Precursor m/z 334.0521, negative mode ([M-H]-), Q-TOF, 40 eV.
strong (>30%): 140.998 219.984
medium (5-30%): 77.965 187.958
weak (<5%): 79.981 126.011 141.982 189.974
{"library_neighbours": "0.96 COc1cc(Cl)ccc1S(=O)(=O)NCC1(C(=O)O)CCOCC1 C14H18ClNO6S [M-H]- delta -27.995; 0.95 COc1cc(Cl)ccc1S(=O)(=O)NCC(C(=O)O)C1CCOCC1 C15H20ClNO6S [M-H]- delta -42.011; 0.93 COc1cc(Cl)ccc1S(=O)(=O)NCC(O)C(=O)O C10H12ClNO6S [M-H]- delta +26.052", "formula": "C13H18ClNO5S", "fragments": "219.984 C7H7ClNO3S-, 189.974 C6H5ClNO2S-, 187.958 C6H3ClNO2S-, 77.965 NO2S-", "name": "2-[(4-chloro-2-methoxybenzenesulfonamido)methyl]-3-methylbutanoic acid", "smiles": "COc1cc(Cl)ccc1S(=O)(=O)NCC(C(=O)O)C(C)C"}
